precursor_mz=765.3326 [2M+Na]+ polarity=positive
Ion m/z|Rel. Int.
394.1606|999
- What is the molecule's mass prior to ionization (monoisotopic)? 371.1708
- What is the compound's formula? C19H24F3NO3
- Instrument: Bruker timsTOF Pro 2
- Collision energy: stepped 20/40/60 eV
- CCS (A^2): 257.0
